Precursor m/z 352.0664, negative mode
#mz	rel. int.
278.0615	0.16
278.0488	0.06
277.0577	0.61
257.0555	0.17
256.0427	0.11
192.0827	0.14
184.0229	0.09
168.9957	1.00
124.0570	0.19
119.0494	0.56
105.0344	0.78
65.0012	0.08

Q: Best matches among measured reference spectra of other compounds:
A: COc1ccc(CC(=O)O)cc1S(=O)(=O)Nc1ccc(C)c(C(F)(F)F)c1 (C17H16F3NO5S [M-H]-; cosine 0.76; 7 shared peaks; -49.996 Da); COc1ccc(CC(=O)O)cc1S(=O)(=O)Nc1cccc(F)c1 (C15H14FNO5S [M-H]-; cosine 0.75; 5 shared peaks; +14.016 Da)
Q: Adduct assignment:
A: [M-H]-
Q: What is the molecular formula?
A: C16H16FNO5S
Q: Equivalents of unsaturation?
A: 9
Q: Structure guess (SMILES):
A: COc1ccc(CC(=O)O)cc1S(=O)(=O)Nc1cc(C)ccc1F
Q: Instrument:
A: Bruker timsTOF Pro 2
Q: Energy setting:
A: 40 eV
Q: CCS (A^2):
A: 183.0
